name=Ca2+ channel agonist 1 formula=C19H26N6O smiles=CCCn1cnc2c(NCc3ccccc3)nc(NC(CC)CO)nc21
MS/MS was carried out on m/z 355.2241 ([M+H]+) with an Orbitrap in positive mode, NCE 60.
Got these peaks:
91.054[100]; 150.065[9]; 163.073[3]; 164.081[2]; 191.104[5]; 192.112[4]; 205.120[3]; 217.120[3]; 231.136[2]; 233.152[25]; 241.120[2]
